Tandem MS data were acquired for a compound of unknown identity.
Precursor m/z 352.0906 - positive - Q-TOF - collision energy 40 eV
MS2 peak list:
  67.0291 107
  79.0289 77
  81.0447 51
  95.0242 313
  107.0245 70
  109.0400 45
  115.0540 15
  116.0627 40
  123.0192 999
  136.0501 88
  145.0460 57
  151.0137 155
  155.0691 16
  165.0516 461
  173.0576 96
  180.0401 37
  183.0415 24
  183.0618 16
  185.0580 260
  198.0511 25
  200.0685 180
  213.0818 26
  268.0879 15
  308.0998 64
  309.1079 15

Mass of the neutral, [M+H]+ basis: 352.0906 - 1.0073 = 351.0833 Da
Tolerance 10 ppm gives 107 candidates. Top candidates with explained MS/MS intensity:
C16H12F3N3O3 +0.7 ppm, 100%
C14H9N9O3 +1.4 ppm, 100%
C11H10FN9O4 -1.9 ppm, 100%
C13H13F4N3O4 -2.5 ppm, 99%
Peak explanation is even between C16H12F3N3O3 and C14H9N9O3. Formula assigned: C16H12F3N3O3 (+0.7 ppm, RDBE 11).
Taking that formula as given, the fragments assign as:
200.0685 C10H9F3N+, loss of C6H4N2O3
185.0580 C10H8F3+, loss of C6H5N3O3
173.0576 C9H8F3+, loss of C7H5N3O3
151.0137 C6H3N2O3+, loss of C10H10F3N
136.0501 C6H6N3O+, loss of C10H7F3O2
123.0192 C5H3N2O2+, loss of C11H10F3NO
107.0245 C5H3N2O+, loss of C11H10F3NO2
95.0242 C4H3N2O+, loss of C12H10F3NO2
79.0289 C4H3N2+, loss of C12H10F3NO3
Putative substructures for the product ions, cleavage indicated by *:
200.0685 *N1CCc2cc(C(F)(F)F)ccc2C1
185.0580 *CCc1cc(C(F)(F)F)ccc1C*
151.0137 *C(=O)c1cnc(C(=O)O)cn1
123.0192 *c1cnc(C(=O)O)cn1
Conclusion: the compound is O=C(O)c1cnc(C(=O)N2CCc3cc(C(F)(F)F)ccc3C2)cn1, formula C16H12F3N3O3.
